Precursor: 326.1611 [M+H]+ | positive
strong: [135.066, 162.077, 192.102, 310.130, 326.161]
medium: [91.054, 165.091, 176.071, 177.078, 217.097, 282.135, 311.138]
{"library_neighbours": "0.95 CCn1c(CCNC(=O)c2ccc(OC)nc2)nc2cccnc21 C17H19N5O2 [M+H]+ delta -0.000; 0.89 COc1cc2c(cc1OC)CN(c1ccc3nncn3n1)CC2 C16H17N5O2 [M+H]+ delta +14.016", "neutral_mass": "325.1539", "candidate_formulas": "C17H19N5O2 (-0.2 ppm), C9H20F5N5O2 (+0.3 ppm), C17H27NOS2 (+1.3 ppm), C14H23ClF3N3 (+1.7 ppm), C12H20ClN9 (+2.5 ppm); 15 CHNOPSFCl formulas within 5 ppm", "formula": "C17H19N5O2", "smiles": "COc1cc2c(cc1OC)CN(c1ccc3nnc(C)n3n1)CC2", "instrument": "Orbitrap ID-X", "collision_energy": "45% (normalized)"}
